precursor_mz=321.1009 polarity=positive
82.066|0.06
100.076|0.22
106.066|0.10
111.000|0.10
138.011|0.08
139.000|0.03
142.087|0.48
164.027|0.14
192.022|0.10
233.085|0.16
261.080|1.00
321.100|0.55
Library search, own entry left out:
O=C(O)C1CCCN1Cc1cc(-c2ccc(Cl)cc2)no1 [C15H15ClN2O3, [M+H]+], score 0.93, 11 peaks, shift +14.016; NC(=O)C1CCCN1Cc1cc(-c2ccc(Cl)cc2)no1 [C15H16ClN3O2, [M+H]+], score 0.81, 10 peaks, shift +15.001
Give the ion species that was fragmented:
[M+H]+
Which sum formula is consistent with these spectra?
C16H17ClN2O3
Proposed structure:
O=C(O)CC1CCCN1Cc1cc(-c2ccc(Cl)cc2)no1
Instrument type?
Bruker timsTOF Pro 2
Energy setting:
stepped 20/40/60 eV
CCS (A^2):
178.9
